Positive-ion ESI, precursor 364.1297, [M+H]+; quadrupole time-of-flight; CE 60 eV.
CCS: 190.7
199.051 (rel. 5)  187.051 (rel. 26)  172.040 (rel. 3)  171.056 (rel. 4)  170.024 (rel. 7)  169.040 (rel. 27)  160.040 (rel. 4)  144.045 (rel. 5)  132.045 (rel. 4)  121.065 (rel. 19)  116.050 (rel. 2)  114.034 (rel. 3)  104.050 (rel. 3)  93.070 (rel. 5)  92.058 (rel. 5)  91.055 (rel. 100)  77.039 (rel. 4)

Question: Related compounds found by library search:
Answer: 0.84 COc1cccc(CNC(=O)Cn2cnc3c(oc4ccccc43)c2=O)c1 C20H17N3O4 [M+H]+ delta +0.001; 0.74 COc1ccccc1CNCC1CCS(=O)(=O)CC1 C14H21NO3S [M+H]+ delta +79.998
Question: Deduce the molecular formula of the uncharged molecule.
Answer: C20H17N3O4
Question: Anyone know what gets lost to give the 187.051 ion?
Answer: C10H11NO2
Question: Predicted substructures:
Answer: amide, methoxy, benzene ring, furan, pyrimidine
Question: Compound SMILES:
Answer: COc1ccccc1CNC(=O)Cn1cnc2c(oc3ccccc32)c1=O
